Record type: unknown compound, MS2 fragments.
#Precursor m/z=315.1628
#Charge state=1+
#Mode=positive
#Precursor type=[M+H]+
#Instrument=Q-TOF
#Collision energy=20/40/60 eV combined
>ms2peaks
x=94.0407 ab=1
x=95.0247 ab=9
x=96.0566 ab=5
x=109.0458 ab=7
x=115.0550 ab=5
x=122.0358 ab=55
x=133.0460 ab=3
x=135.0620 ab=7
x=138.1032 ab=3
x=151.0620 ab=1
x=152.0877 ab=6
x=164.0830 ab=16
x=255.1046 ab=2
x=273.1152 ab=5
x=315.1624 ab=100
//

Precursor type [M+H]+; M(neutral) = 315.1628 - 1.0073 = 314.1555 Da.
Searched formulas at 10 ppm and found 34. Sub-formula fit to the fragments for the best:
C14H20F2N4O2 +0.3 ppm, 94%
C17H19FN4O +3.9 ppm, 96%
C14H23FN4OS -6.8 ppm, 94%
Result: C17H19FN4O explains the most MS/MS signal at +3.9 ppm, RDBE 10.
With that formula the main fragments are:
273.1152 C14H14FN4O+, loss of C3H6
164.0830 C8H10N3O+, loss of C9H10FN
152.0877 C9H11FN+, loss of C8H9N3O
135.0620 C9H8F+, loss of C8H12N4O
122.0358 C5H4N3O+, loss of C12H16FN
109.0458 C7H6F+, loss of C10H14N4O; fluorobenzyl
95.0247 C4H3N2O+, loss of C13H17FN2
Pieces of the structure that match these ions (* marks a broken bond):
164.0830 *C(=O)c1cnn2c1NCC(C)C2
152.0877 *NC1CC1c1ccc(F)cc1
135.0620 *C1CC1c1ccc(F)cc1
109.0458 *C(*)c1ccc(F)cc1
Hence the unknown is CC1CNc2c(C(=O)NC3CC3c3ccc(F)cc3)cnn2C1, corresponding to C17H19FN4O.
